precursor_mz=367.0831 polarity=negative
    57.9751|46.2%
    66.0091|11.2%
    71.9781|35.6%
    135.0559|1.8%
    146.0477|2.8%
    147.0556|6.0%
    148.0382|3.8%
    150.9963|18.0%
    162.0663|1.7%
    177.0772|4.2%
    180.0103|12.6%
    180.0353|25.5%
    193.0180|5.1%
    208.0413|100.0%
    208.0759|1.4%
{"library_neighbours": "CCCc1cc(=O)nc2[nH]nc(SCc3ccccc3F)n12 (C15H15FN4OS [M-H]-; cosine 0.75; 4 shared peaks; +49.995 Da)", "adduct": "[M-H]-", "neutral_mass": "368.0919", "candidate_formulas": "C17H17FO8 (-1.0 ppm), C10H14F2N6O7 (+3.2 ppm), C21H15ClF2N2 (+3.2 ppm), C16H15F3N4OS (-4.0 ppm), C11H13ClF4N8 (+4.3 ppm); 74 CHNOPSFCl formulas within 5 ppm", "formula": "C16H15F3N4OS", "smiles": "CCCc1cc(=O)nc2[nH]nc(SCc3cccc(C(F)(F)F)c3)n12", "instrument": "Orbitrap ID-X", "collision_energy": "NCE 60%"}
